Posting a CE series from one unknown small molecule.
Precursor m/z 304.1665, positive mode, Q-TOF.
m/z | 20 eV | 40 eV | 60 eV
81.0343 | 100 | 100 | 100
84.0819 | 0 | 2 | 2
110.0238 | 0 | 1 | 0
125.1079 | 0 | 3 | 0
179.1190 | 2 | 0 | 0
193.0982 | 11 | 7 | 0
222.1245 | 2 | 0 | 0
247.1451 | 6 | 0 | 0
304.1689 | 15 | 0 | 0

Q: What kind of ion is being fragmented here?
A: [M+H]+
Q: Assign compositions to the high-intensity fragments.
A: 193.0982 C10H13N2O2+, 81.0343 C5H5O+
Q: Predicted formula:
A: C16H21N3O3
Q: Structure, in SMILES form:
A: Cc1nc(C(C)(C)C)[nH]c(=O)c1C(=O)N(C)Cc1ccco1
